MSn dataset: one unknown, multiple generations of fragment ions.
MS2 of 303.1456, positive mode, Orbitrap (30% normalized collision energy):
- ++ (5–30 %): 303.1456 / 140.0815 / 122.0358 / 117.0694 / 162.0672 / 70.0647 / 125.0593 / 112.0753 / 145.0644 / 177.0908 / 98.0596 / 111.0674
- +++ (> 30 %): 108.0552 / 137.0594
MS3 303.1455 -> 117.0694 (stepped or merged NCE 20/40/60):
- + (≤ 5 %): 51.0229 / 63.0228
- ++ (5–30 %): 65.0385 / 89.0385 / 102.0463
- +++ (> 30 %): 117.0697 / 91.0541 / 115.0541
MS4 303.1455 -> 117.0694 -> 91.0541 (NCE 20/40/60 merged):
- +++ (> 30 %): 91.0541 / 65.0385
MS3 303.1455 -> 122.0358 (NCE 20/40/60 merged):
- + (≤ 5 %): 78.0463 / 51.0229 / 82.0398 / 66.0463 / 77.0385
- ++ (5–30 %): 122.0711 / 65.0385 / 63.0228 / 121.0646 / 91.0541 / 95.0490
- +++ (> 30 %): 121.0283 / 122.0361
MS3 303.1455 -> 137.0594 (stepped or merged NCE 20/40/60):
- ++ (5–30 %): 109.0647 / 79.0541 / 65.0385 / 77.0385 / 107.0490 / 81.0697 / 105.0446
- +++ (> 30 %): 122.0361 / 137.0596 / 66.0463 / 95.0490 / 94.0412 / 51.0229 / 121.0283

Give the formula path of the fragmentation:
C15H19N4O3+ -(C7H10N4O)-> C8H9O2+
Question: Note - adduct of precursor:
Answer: [M+H]+
Question: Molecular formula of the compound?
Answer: C15H18N4O3
Question: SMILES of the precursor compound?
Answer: O(CC(=O)N1CC(Cn2ccnn2)C1)c1ccccc1OC
